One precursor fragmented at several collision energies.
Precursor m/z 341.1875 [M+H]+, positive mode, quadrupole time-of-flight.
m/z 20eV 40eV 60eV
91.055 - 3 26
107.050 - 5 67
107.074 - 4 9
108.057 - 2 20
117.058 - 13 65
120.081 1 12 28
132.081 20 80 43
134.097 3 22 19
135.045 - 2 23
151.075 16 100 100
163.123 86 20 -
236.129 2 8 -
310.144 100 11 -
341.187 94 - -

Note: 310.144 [C19H20NO3+] is the top peak at low CE, replaced by 151.075 [C9H11O2+] once the energy is high.
fragments: 310.144 C19H20NO3+; 163.123 C10H15N2+; 151.075 C9H11O2+; 135.045 C8H7O2+; 134.097 C9H12N+; 132.081 C9H10N+; 120.081 C8H10N+; 117.058 C8H7N+
formula: C20H24N2O3
smiles: C1CN(C)Cc2ccccc2N1C(=O)Cc1ccc(OC)c(OC)c1
